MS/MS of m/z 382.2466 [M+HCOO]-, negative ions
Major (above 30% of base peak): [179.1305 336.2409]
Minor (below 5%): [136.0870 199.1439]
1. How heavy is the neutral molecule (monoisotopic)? 337.2478
2. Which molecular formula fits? C17H31N5O2
3. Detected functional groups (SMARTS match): methoxy; urea
4. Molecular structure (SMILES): CCC(CC)(CNC(=O)N1CCn2c(C(C)C)nnc2C1C)OC
5. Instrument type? Bruker timsTOF Pro 2
6. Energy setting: 20 eV
7. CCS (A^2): 198.3
